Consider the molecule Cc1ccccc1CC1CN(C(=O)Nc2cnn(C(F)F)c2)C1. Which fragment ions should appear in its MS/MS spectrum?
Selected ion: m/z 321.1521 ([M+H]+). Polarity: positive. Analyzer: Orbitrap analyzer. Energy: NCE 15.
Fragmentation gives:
big peaks (above 30% of base peak)	145.1007 [C11H13+]	321.1522 [C16H19F2N4O+]
mid-size peaks (5-30%)	134.0519 [C4H6F2N3+]
small peaks (below 5%)	143.0851 [C11H11+]	162.1273 [C11H16N+]
